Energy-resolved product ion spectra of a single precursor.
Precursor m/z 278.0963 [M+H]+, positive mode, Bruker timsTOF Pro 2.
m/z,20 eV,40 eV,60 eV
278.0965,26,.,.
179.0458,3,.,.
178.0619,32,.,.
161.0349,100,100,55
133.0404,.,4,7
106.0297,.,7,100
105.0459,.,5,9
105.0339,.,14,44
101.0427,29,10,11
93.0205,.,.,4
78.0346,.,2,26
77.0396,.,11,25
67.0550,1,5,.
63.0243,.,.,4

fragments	178.0619 C8H8N3O2+; 161.0349 C8H5N2O2+; 101.0427 C5H9S+; 78.0346 C5H4N+
formula	C13H15N3O2S
smiles	O=C(NC1CCSCC1)c1cc(-c2ccco2)[nH]n1
